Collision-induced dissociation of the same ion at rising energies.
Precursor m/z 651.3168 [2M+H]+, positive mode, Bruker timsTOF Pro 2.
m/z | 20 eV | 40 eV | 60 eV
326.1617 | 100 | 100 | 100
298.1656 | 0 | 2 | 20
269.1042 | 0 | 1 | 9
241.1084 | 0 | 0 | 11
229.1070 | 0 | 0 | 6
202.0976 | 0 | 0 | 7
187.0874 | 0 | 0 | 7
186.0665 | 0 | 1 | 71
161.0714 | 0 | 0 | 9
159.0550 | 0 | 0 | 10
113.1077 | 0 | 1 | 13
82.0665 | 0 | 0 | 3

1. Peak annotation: 326.1617 C17H20N5O2+, 298.1656 C16H20N5O+, 241.1084 C13H13N4O+, 186.0665 C10H8N3O+, 113.1077 C6H13N2+
2. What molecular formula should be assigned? C17H19N5O2
3. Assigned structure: Cc1ccc(-n2cnnc2)c(C(=O)N2CCN(C3CC3)C(=O)C2)c1
4. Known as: 1-cyclopropyl-4-[5-methyl-2-(4H-1,2,4-triazol-4-yl)benzoyl]piperazin-2-one
